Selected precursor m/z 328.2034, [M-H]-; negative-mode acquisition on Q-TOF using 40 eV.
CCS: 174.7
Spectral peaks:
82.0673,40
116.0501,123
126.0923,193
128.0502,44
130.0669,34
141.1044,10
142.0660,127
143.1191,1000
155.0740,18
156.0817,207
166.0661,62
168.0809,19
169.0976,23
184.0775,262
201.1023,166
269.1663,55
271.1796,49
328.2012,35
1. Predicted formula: C19H27N3O2
2. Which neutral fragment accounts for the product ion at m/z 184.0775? C7H16N2O
3. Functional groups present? amide; benzene ring; indole
4. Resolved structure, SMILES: CNC(=O)C(CC(C)C)NC(=O)CCCc1c[nH]c2ccccc12
5. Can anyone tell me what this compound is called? 2-[4-(1H-indol-3-yl)butanamido]-N,4-dimethylpentanamide
